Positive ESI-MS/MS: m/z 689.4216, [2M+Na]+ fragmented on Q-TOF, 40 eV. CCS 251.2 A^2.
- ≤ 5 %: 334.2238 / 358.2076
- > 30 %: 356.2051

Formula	C17H27N5O2
Precursor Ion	C34H54N10NaO4+
